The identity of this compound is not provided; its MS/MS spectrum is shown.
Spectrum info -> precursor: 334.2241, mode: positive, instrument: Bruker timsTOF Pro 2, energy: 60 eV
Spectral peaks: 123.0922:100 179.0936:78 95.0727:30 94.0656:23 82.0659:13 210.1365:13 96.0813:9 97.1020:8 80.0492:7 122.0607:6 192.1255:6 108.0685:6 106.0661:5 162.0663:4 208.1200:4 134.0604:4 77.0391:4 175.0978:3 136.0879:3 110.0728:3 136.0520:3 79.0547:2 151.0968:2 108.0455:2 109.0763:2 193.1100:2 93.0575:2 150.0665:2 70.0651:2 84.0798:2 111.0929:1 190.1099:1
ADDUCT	[M+H]+
NEUTRAL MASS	333.2165
PRECURSOR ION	C17H28N5O2+
FRAGMENTS	210.1365 C9H16N5O+, 179.0936 C8H11N4O+, 97.1020 C7H13+, 96.0813 C6H10N+, 95.0727 C6H9N+, 94.0656 C6H8N+, 82.0659 C5H8N+, 80.0492 C5H6N+
FORMULA	C17H27N5O2
RDBE	7
GROUPS	amide, piperidine
SMILES	CNC(=O)c1nc(C2CCN(C(=O)C3CCC(C)(C)C3)CC2)n[nH]1
NAME	3-[1-(3,3-dimethylcyclopentanecarbonyl)piperidin-4-yl]-N-methyl-1H-1,2,4-triazole-5-carboxamide
